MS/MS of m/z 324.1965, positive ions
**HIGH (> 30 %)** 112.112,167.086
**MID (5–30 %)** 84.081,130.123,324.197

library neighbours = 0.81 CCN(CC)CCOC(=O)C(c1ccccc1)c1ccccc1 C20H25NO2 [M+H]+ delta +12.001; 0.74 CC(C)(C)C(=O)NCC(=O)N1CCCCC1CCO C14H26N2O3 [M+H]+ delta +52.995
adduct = [M+H]+
candidate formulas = C21H25NO2 (+2.1 ppm), C11H26FN7OS (-3.5 ppm), C13H29N3O4S (+4.2 ppm); 12 CHNOPSFCl formulas within 5 ppm
formula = C21H25NO2
precursor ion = C21H26NO2+
fragments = 167.086 C13H11+; 130.123 C7H16NO+; 112.112 C7H14N+; 84.081 C5H10N+
diagnostic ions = 84.081 = tetrahydropyridinium (piperidine type)
class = Benzene and substituted derivatives / Diphenylmethanes
name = piperidolate
smiles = CCN1CCCC(OC(=O)C(c2ccccc2)c2ccccc2)C1
instrument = Orbitrap ID-X
collision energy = NCE 30%
